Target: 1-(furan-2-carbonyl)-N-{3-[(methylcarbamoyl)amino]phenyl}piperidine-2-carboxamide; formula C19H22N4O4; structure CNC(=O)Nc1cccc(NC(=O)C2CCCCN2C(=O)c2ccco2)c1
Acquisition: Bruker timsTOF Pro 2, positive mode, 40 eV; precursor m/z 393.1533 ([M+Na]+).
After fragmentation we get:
strong (>30%): 282.085 [C13H13N3NaO3+] 344.101 [C18H15N3NaO3+] 375.143 [C19H20N4NaO3+] 228.064 [C11H11NNaO3+] 198.065 [C11H8N3O+]
medium (5-30%): 318.123 393.154 [C19H22N4NaO4+] 251.042 362.112 [C18H17N3NaO4+] 266.091 [C15H12N3O2+] 227.079 [C11H12N2NaO2+]
weak (<5%): 188.078 [C8H11N3NaO+] 211.048 [C10H8N2NaO2+] 135.008 [C7H3O3+] 242.093 [C13H12N3O2+] 227.084
Collision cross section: 189.8
